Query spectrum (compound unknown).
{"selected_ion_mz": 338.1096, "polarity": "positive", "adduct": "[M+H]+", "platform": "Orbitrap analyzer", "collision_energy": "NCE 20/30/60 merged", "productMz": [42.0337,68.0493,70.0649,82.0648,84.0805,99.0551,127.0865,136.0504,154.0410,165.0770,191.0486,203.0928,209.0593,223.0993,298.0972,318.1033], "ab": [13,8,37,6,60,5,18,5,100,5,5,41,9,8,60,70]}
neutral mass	337.1020
precursor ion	C11H18F2N5O3S+
fragments	318.1033 C11H17FN5O3S+, 298.0972 C11H16N5O3S+, 154.0410 C6H5FN3O+
neutral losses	FH (hydrogen fluoride) to 318.1033
diagnostic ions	70.0649 = pyrrolinium (proline/pyrrolidine immonium)
formula	C11H17F2N5O3S
rdbe	5
groups	sulfonamide, urea, pyrrolidine, pyrazole
smiles	CNS(=O)(=O)C1CCN(C(=O)Nc2cnn(C)c2C(F)F)C1
